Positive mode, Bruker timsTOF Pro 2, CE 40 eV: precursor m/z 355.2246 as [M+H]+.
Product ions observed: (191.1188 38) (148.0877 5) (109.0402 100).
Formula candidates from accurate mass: C17H35ClO5 (+0.1 ppm), C19H26N6O (+1.5 ppm), C18H31ClN4O (-3.7 ppm), C13H31ClN6O3 (+7.6 ppm); 35 CHNOPSFCl formulas within 10 ppm. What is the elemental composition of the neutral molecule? C19H26N6O. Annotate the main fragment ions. 191.1188 C11H15N2O+, 148.0877 C8H10N3+, 109.0402 C5H5N2O+. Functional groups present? amide; pyrrolidine; pyrazole. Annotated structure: Cc1c(C(=O)N2CCCC2c2ccc(N)nn2)cnn1C1CCCCC1.
